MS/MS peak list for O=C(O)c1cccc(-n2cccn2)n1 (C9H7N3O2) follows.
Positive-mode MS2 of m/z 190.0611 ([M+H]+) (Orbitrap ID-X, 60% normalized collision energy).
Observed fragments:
strong (>30%): 135.0552 117.0446 90.0336 [C6H4N+]
medium (5-30%): 162.0662 [C8H8N3O+] 144.0556 [C8H6N3+] 143.0478 [C8H5N3+] 108.0442 [C6H6NO+] 63.0227 [C5H3+]
weak (<5%): 81.0332 80.0492 [C5H6N+] 65.0383
